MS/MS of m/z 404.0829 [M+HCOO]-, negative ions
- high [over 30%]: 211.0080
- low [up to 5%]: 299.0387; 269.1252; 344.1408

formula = C18H15ClFN3O2
fragments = 211.0080 C9H5ClFN2O-
smiles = CC(=O)NC(Cc1nc(-c2ccc(F)cc2Cl)no1)c1ccccc1
instrument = Bruker timsTOF Pro 2
collision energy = 20 eV
ccs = 195.8
